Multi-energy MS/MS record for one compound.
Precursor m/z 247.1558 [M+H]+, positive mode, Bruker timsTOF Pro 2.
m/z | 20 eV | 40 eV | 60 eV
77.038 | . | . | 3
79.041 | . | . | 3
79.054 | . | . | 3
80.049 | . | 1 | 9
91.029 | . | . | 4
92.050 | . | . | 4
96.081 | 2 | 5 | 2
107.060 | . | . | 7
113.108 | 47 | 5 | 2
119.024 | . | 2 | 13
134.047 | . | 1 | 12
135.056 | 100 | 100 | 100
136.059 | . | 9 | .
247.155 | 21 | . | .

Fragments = 135.056 C7H7N2O+, 134.047 C7H6N2O+, 119.024 C6H3N2O+, 113.108 C6H13N2+
Formula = C13H18N4O
Smiles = Cc1cc(NC(=O)N2CC3CCC2CN3)ccn1
